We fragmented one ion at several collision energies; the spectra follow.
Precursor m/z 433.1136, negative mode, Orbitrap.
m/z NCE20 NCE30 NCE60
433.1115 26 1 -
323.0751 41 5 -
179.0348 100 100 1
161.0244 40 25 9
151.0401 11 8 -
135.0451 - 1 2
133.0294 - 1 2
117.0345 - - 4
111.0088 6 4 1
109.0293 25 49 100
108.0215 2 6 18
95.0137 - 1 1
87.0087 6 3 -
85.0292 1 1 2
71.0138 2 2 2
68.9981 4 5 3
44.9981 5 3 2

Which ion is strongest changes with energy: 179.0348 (C9H7O4-) at the low end, 109.0293 (C6H5O2-) at the high end.
{"adduct": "[M-H]-", "fragments": "179.0348 C9H7O4-, 161.0244 C9H5O3-, 151.0401 C8H7O3-, 109.0293 C6H5O2-, 108.0215 C6H4O2-", "formula": "C21H22O10", "class": "Lipids and lipid-like molecules > Saccharolipids", "smiles": "O=C1C=CC(O)(C=CC(=O)OCC2OC(Oc3ccc(O)cc3)C(O)C(O)C2O)C=C1", "name": "Robustaside D"}
